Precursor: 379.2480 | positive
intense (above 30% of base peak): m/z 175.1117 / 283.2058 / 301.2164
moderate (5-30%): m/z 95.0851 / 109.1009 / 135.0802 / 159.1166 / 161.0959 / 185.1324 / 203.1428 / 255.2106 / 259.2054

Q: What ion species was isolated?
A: [M+H]+
Q: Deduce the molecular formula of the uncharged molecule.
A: C22H34O5
Q: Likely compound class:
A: Lipids and lipid-like molecules > Prenol lipids > Diterpenoids
Q: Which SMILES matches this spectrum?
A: CC(=O)OCC1=CC(=O)CC2C1(C)CCC(C)C2(C)CCC(C)CC(=O)O
Q: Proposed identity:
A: 5-[5-(acetyloxymethyl)-1,2,4a-trimethyl-7-oxo-3,4,8,8a-tetrahydro-2H-naphthalen-1-yl]-3-methylpentanoic acid
Q: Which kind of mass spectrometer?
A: Orbitrap ID-X
Q: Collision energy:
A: NCE 30
